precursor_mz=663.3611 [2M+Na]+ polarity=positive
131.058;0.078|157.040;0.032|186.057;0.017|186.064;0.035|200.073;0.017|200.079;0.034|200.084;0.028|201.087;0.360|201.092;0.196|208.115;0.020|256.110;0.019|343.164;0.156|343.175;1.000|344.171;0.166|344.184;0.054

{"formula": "C16H24N4O3", "fragments": "343.175 C16H24N4NaO3+; 200.079 C9H11N3NaO+; 186.064 C8H9N3NaO+; 131.058 C6H8N2Na+", "smiles": "CC(C(=O)N1CCOCC1)N(C)CC(=O)Nc1cccc(C)n1", "instrument": "Bruker timsTOF Pro 2", "collision_energy": "60 eV"}
